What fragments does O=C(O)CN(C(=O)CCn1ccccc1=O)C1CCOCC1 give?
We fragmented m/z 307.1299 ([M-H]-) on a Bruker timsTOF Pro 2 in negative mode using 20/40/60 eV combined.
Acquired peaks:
s [> 30 %]: [94.0301, 158.0826, 212.0932]
m [5–30 %]: [168.1025]
w [≤ 5 %]: [84.0449, 120.0822, 166.0874, 307.1297]
CCS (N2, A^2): 173.2
